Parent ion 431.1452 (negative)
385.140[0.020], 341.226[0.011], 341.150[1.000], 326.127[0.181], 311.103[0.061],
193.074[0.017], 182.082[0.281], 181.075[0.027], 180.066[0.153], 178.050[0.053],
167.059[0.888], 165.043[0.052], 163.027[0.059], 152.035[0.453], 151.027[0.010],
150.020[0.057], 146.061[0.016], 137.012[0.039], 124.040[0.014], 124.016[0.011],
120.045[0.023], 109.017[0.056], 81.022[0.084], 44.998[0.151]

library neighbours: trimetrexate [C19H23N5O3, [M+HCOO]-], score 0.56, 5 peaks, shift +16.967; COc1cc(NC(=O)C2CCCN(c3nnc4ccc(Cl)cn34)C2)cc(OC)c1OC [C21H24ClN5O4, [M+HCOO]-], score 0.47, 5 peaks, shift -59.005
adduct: [M+HCOO]-
neutral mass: 386.1478
formula: C20H22N2O6
precursor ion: C21H23N2O8-
fragments: 341.150 C19H21N2O4-; 182.082 C9H12NO3-; 167.059 C8H9NO3-
smiles: COc1cc(N2CC(CNC(=O)c3ccccc3)OC2=O)cc(OC)c1OC
instrument: Orbitrap ID-X, MSn scans merged into one pseudo-MS2
collision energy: stepped or merged NCE 15/20/40/60
